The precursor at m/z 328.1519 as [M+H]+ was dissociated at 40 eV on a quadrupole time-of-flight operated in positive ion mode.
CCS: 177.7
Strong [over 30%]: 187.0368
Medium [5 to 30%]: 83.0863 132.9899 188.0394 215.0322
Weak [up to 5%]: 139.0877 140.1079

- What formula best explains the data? C15H25N3OS2
- MS2 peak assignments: 215.0322 C8H11N2OS2+; 187.0368 C7H11N2S2+; 140.1079 C8H14NO+; 132.9899 C3H5N2S2+; 83.0863 C6H11+
- The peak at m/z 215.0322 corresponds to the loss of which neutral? C7H15N
- Inferred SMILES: C(C)(C)C(Sc1nnc(C)s1)C(=O)N(C)C1CCCCC1
